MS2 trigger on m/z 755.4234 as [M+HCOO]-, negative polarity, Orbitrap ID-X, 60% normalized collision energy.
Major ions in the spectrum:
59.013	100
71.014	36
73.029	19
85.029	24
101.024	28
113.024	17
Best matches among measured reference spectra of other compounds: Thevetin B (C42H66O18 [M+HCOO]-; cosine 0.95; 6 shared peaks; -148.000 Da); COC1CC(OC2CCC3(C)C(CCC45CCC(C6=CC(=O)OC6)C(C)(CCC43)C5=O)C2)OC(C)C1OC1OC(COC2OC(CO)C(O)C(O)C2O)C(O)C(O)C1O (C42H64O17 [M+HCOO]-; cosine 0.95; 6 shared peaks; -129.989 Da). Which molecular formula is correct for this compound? C38H62O12. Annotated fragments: 101.024 C4H5O3-, 71.014 C3H3O2-, 59.013 C2H3O2-. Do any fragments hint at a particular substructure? 113.024 = hexuronic-acid or hexose ring fragment; 59.013 = acetate or sugar cross-ring ion. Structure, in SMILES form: CC(=O)OC1CC2(C)C3CC=C4C(CC(OC5OC(CO)C(O)C(O)C5O)C(O)C4(C)C)C3(C)CCC2(C)C1C(C)(O)C(=O)CCC(C)(C)O.
